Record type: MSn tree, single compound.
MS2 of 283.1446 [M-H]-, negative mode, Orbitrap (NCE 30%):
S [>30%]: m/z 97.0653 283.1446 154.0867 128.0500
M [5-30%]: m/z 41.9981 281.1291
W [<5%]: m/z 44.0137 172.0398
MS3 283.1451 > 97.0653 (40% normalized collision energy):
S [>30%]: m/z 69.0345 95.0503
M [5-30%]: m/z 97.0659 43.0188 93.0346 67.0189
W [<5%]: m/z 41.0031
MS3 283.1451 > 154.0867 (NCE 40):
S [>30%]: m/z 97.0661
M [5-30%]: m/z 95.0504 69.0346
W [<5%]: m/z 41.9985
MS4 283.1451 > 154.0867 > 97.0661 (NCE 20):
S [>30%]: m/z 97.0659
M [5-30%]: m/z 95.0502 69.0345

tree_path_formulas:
C17H19N2O2- -(C11H10N2O)-> C6H9O-
C17H19N2O2- -(C9H7N)-> C8H12NO2- -(C2H3NO)-> C6H9O-
- Which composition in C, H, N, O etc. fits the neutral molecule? C17H20N2O2
- Which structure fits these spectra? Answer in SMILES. O=C(NCC1(CO)CCCC1)c1ccnc2ccccc12
